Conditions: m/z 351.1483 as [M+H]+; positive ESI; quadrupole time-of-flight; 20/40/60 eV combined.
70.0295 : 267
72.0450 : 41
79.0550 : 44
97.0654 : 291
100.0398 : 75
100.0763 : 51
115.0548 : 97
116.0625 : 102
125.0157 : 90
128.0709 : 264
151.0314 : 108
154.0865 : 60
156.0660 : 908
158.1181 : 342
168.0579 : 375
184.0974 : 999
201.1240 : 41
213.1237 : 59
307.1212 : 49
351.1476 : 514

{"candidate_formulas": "C16H22N4O3S (-0.7 ppm), C12H25ClF2N2O5 (-2.8 ppm), C10H25Cl2FN6O2 (+2.9 ppm), C18H23ClN2O3 (+3.7 ppm), C11H19F5N4O3 (+9.4 ppm); 71 CHNOPSFCl formulas within 10 ppm", "formula": "C18H23ClN2O3", "smiles": "O=C(NC1CC1c1cccc(Cl)c1)N1CCOC2(CCOCC2)C1", "name": "N-[(1R,2S)-2-(3-chlorophenyl)cyclopropyl]-1,9-dioxa-4-azaspiro[5.5]undecane-4-carboxamide"}
